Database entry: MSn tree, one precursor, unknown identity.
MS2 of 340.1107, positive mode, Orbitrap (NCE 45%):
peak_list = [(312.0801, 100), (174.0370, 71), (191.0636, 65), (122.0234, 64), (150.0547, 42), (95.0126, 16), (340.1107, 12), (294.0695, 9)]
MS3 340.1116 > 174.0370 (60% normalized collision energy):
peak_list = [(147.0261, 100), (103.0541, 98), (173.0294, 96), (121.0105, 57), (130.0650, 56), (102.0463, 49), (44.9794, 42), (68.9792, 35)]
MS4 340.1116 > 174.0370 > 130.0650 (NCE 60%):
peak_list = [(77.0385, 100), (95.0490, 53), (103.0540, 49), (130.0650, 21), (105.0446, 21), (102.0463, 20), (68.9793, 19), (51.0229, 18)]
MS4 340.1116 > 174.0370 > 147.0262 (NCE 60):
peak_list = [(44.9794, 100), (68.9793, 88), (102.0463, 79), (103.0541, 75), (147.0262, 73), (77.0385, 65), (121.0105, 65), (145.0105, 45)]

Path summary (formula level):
C18H18N3O2S+ -(C8H10N2O2)-> C10H8NS+ -(CS)-> C9H8N+
C18H18N3O2S+ -(C8H10N2O2)-> C10H8NS+ -(CHN)-> C9H7S+
Which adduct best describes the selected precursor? [M+H]+. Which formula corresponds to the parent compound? C18H17N3O2S. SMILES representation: CCOc1ccc(C(=O)NCc2cncc(-c3cccs3)c2)cn1.
